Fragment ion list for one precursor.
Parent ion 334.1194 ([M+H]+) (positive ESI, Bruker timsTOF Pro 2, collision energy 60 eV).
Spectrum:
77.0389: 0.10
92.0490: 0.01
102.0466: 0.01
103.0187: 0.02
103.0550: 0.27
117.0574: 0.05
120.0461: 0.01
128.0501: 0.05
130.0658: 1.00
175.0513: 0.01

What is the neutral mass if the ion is [M+H]+? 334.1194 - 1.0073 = 333.1121 Da.
Accurate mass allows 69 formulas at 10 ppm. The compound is C19H15N3O3 (+2.3 ppm, 14 rings plus double bonds).
Product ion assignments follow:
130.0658 C9H8N+, loss of C10H8N2O3; indolylmethyl (quinolinium)
128.0501 C9H6N+, loss of C10H10N2O3
117.0574 C8H7N+, loss of C11H9N2O3
77.0389 C6H5+, loss of C13H11N3O3; phenyl
Fragment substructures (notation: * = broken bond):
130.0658 *Cc1c[nH]c2ccccc12
128.0501 *Cc1c[nH]c2ccccc12
117.0574 *c1c[nH]c2ccccc12
It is 2-(1H-indol-3-yl)-N-(2-methyl-1,3-dioxo-2,3-dihydro-1H-isoindol-5-yl)acetamide, C19H15N3O3; SMILES string CN1C(=O)c2ccc(NC(=O)Cc3c[nH]c4ccccc34)cc2C1=O.
